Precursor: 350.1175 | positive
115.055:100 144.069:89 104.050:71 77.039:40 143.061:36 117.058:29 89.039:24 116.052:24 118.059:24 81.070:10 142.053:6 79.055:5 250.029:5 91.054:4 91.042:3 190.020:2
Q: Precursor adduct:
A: [M+H]+
Q: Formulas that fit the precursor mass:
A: C10H18F3N3O7 (+1.5 ppm), C16H19N3O4S (+1.7 ppm), C14H21F2N3OS2 (+2.3 ppm); 85 CHNOPSFCl formulas within 10 ppm
Q: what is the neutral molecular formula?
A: C16H19N3O4S
Q: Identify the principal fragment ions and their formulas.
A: 144.069 C9H8N2+; 143.061 C9H7N2+; 104.050 C7H6N+; 89.039 C7H5+; 77.039 C6H5+
Q: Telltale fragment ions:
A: 77.039 = phenyl
Q: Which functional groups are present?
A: carboxylic acid, sulfonamide, benzene ring, pyrazole
Q: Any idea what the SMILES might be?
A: CC1(C(=O)O)CCCC1NS(=O)(=O)c1cnn(-c2ccccc2)c1
Q: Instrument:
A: Bruker timsTOF Pro 2
Q: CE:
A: 60 eV
Q: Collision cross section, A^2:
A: 183.1
